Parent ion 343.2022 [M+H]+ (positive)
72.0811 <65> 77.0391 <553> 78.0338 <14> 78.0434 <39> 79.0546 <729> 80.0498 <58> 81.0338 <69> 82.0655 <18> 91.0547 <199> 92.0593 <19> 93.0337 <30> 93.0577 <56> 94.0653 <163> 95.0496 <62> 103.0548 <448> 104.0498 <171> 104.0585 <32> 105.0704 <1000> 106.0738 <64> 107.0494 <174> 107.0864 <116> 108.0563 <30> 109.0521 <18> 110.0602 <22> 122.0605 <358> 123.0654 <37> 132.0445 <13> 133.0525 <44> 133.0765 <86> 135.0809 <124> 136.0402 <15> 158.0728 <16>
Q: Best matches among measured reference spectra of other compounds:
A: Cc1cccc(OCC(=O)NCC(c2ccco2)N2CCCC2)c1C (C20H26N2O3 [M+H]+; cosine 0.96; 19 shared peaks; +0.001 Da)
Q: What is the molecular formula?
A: C20H26N2O3
Q: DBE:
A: 9
Q: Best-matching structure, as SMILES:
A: CCc1ccc(OCC(=O)NCC(c2ccco2)N2CCCC2)cc1
Q: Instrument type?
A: Bruker timsTOF Pro 2
Q: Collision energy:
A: 60 eV
Q: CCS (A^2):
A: 189.0
